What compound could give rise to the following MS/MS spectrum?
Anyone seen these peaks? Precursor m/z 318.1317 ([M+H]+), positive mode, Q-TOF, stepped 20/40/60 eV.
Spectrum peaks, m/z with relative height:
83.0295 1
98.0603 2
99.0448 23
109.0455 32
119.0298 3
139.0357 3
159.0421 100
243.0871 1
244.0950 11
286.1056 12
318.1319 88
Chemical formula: C15H18F3NO3
Known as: methyl 2-(4-{[2-(trifluoromethyl)phenyl]methyl}morpholin-2-yl)acetate
Report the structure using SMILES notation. COC(=O)CC1CN(Cc2ccccc2C(F)(F)F)CCO1
